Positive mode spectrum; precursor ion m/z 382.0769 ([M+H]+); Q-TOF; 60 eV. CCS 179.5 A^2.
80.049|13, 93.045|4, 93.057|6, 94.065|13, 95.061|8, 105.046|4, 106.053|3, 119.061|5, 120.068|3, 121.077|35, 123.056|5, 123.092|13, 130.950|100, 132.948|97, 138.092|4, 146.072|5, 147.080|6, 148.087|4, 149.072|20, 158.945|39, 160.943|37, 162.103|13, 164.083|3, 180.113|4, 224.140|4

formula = C16H20BrN3O3
fragments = 162.103 C9H12N3+, 158.945 C5H4BrO+, 149.072 C8H9N2O+, 130.950 C4H4Br+, 123.092 C7H11N2+, 121.077 C7H9N2+, 94.065 C6H8N+, 80.049 C5H6N+
rdbe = 8
smiles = c1cc(CN(C)C(=O)c2c3c(nn2C)C(C)OC(C)C3)oc1Br
name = rac-(5R,7S)-N-[(5-bromofuran-2-yl)methyl]-N,2,5,7-tetramethyl-2H,4H,5H,7H-pyrano[3,4-c]pyrazole-3-carboxamide
